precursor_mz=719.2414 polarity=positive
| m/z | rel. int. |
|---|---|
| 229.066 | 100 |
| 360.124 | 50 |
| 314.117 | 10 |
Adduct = [2M+H]+
Formula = C19H18FNO5
Smiles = COc1ccc(-c2ccc(C(=O)N3CCOC(C(=O)O)C3)c(F)c2)cc1
Name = 4-{3-fluoro-4'-methoxy-[1,1'-biphenyl]-4-carbonyl}morpholine-2-carboxylic acid
Instrument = Bruker timsTOF Pro 2
Collision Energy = 40 eV
Ccs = 258.3
